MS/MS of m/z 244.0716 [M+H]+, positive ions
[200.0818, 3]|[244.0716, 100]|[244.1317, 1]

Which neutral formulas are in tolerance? C12H9N3O3 (-0.3 ppm), C8H13F3NO2P (+3.0 ppm), C7H10ClN7O (+3.2 ppm), C6H15Cl2N5O (-4.3 ppm), C9H10FN3O4 (-5.0 ppm); 9 CHNOPSFCl formulas within 5 ppm
MolecularFormula: C12H9N3O3
Predicted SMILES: c1cccn2c(=O)c3cc(C(=O)O)n(C)c3nc12
Instrument: Orbitrap ID-X
Which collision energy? NCE 20
